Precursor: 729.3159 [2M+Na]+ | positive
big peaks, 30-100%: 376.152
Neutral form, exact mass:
353.1627
Formula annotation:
C21H23NO4
What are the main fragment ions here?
376.152 C21H23NNaO4+
MS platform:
Bruker timsTOF Pro 2
Energy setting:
40 eV
CCS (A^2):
255.7
